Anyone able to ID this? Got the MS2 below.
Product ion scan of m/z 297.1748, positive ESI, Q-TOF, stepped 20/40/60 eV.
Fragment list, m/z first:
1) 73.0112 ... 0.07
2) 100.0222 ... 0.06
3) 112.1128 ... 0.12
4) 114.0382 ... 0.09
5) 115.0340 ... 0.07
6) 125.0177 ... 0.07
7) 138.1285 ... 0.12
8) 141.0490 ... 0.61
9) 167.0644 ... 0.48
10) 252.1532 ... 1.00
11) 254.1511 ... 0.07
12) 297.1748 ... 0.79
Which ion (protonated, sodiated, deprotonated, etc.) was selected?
[M+H]+
What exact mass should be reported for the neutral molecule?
296.1671
What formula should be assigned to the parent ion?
C14H25N4OS+
Best-fit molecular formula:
C14H24N4OS
Name:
2-[4-(4-methyl-1,3-thiazol-2-yl)piperazin-1-yl]hexanamide
Canonical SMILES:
CCCCC(C(N)=O)N1CCN(c2nc(C)cs2)CC1
